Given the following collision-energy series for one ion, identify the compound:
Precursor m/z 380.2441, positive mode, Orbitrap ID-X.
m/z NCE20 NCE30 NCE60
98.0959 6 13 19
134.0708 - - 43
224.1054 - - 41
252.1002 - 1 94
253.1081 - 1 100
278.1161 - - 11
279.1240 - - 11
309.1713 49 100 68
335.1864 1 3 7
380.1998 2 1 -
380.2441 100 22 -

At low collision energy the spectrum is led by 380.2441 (C22H30N5O+); at high energy, 253.1081 (C14H13N4O+) takes over.
Question: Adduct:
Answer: [M+H]+
Question: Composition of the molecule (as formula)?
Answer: C22H29N5O
Question: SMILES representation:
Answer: CCCCOc1ccc(-c2cc3c(N4CCN(CC)CC4)nccn3n2)cc1
Question: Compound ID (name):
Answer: 1-[2-(4-BUTOXYPHENYL)PYRAZOLO[1,5-A]PYRAZIN-4-YL]-4-ETHYLPIPERAZINE
